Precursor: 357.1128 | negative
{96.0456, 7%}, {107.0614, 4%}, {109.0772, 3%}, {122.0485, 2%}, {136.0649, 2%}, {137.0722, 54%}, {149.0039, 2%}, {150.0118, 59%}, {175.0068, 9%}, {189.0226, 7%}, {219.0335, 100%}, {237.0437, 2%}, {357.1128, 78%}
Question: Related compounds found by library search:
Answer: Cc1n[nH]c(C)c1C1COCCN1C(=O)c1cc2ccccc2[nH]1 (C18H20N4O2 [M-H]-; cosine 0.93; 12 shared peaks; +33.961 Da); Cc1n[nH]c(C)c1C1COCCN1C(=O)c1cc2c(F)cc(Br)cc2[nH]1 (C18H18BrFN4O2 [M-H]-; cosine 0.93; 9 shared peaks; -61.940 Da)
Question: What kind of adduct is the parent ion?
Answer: [M-H]-
Question: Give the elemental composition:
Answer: C18H19ClN4O2
Question: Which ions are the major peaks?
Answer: 219.0335 C11H8ClN2O-; 175.0068 C9H4ClN2-; 150.0118 C8H5ClN-; 137.0722 C7H9N2O-; 96.0456 C5H6NO-
Question: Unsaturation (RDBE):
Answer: 11
Question: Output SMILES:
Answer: Cc1n[nH]c(C)c1C1COCCN1C(=O)c1[nH]c2ccccc2c1Cl
Question: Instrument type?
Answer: Bruker timsTOF Pro 2
Question: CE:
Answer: 20/40/60 eV combined
Question: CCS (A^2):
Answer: 182.8
